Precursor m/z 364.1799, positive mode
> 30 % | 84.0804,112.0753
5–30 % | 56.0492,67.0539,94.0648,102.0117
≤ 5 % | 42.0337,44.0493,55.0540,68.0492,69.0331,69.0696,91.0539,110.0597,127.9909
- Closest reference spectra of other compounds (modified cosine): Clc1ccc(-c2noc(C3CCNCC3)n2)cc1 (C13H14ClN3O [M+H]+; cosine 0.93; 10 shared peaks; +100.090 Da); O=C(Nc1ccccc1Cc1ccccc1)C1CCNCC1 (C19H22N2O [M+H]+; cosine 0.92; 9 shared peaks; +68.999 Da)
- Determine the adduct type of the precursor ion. [M+H]+
- Neutral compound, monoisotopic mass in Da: 363.1729
- Neutral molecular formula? C17H25N5O2S
- MS2 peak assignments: 112.0753 C6H10NO+; 102.0117 C2H4N3S+; 84.0804 C5H10N+; 67.0539 C5H7+; 56.0492 C3H6N+
- Are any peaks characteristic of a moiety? 84.0804 = tetrahydropyridinium (piperidine type)
- What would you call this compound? N1-({bicyclo[2.2.1]heptan-2-yl}methyl)-N4-(1,3,4-thiadiazol-2-yl)piperidine-1,4-dicarboxamide
- Tentative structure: O=C(Nc1nncs1)C1CCN(C(=O)NCC2CC3CCC2C3)CC1
- MS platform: Orbitrap ID-X
- CE: NCE 60%
